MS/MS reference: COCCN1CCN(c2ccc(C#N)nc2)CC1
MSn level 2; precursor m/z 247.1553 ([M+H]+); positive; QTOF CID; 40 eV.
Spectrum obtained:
| m/e | RelativeIntensity | assignment |
| --- | --- | --- |
| 70.065 | 11 | C4H8N+ |
| 82.065 | 12 | C5H8N+ |
| 83.061 | 7 | C4H7N2+ |
| 84.081 | 38 | C5H10N+ |
| 103.029 | 88 | C6H3N2+ |
| 119.061 | 17 | C7H7N2+ |
| 130.040 | 100 | C7H4N3+ |
| 131.061 | 10 | C8H7N2+ |
| 146.071 | 30 | C8H8N3+ |
| 157.062 | 10 |  |
| 158.071 | 51 | C9H8N3+ |
| 170.071 | 6 | C10H8N3+ |
| 171.067 | 22 | C9H7N4+ |
| 172.090 | 4 |  |
| 185.081 | 5 |  |
| 186.090 | 45 |  |
